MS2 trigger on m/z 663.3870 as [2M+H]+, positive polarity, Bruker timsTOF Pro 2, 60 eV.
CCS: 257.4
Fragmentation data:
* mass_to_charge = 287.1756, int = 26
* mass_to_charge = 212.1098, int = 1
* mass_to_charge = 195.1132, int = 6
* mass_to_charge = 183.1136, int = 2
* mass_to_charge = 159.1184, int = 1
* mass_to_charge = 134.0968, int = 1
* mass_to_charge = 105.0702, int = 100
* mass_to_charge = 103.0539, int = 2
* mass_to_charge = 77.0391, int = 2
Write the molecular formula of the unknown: C18H25N3O3
Deduce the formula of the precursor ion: C36H51N6O6+
Inferred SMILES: Cc1ccc(CN2CC(C(=O)NC(C(N)=O)C(C)C)CC2=O)cc1
